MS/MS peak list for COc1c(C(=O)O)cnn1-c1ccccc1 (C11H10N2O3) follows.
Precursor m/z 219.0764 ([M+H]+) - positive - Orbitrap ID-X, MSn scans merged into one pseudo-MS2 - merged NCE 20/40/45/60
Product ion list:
strong (>30%): 104.0494 119.0602 131.0602 219.0764
medium (5-30%): 51.0229 65.0384 77.0385 91.0415 132.0681 133.0522 160.0630 186.0423
